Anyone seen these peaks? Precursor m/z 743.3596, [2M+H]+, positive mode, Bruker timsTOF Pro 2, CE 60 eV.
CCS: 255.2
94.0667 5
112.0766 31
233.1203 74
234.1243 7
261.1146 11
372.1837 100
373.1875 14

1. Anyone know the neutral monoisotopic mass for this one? 371.1758
2. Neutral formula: C19H22FN5O2
3. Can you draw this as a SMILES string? O=C(C1CC2OCCC2N1)N1CCn2c(Cc3cccc(F)c3)nnc2C1
